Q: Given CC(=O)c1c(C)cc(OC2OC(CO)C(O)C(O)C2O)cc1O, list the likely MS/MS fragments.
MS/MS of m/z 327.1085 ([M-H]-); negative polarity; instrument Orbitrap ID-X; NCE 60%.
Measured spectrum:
strong (>30%): 79.0550 [C6H7-] 121.0658 [C8H9O-] 123.0451 [C7H7O2-] 165.0556 [C9H9O3-]
medium (5-30%): 41.0030 [C2HO-] 59.0135 [C2H3O2-] 81.0343 [C5H5O-] 105.0344 [C7H5O-] 149.0244 [C8H5O3-]
weak (<5%): 44.9978 [CHO2-] 119.0502 [C8H7O-] 135.0454 [C8H7O2-]
